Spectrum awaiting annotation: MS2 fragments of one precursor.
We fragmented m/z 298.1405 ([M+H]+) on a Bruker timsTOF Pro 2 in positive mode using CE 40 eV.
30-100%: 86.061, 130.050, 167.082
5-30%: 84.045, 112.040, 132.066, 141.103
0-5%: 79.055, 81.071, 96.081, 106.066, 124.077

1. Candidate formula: C13H19N3O5
2. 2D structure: CC(C)(C)c1cc(NC(=O)N2CCOC(C(=O)O)C2)no1
3. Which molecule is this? 4-[(5-tert-butyl-1,2-oxazol-3-yl)carbamoyl]morpholine-2-carboxylic acid
